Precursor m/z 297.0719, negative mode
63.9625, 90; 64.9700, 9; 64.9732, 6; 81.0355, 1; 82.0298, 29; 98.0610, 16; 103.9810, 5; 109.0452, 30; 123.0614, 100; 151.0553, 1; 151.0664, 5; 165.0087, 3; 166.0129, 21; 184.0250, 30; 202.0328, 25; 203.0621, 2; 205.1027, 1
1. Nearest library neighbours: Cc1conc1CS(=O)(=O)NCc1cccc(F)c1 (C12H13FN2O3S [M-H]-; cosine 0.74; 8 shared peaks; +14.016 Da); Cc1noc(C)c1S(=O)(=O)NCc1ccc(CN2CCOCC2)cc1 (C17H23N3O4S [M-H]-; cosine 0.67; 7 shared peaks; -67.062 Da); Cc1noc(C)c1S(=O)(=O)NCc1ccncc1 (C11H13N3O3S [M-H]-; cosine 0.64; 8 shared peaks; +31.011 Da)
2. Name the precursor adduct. [M-H]-
3. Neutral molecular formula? C13H15FN2O3S
4. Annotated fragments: 123.0614 C8H8F-, 109.0452 C7H6F-, 63.9625 O2S-
5. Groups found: sulfonamide; benzene ring; aryl fluoride
6. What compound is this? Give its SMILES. c1cc(F)c(C)cc1CNS(=O)(=O)Cc1nocc1C
7. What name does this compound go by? N-[(4-fluoro-3-methylphenyl)methyl]-1-(4-methyl-1,2-oxazol-3-yl)methanesulfonamide
8. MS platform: Bruker timsTOF Pro 2
9. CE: 40 eV
10. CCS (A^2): 167.4
